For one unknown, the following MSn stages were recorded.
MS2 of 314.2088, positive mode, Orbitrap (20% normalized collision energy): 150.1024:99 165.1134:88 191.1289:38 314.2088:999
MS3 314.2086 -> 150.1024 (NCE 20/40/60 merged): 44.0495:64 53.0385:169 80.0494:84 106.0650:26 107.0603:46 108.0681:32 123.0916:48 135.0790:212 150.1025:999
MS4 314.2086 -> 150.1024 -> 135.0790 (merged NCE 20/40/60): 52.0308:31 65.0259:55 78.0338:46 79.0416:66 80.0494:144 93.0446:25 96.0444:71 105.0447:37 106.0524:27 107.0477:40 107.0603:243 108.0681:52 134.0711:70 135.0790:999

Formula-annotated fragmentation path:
C16H24N7+ -(C8H12N4)-> C8H12N3+ -(CH3)-> C7H9N3+
Question: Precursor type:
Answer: [M+H]+
Question: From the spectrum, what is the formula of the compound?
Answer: C16H23N7
Question: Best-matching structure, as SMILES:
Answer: n1cnc(N2CCN(c3ccc(N(C)C)nn3)CC2)cc1CC
